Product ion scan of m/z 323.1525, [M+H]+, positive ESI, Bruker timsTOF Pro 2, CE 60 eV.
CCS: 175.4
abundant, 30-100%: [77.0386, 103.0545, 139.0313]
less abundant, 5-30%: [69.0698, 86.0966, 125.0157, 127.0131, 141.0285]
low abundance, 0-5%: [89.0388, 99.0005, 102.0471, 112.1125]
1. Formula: C17H23ClN2O2
2. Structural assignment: CC(NC(=O)CCc1ccccc1Cl)C(=O)NC1CCCC1
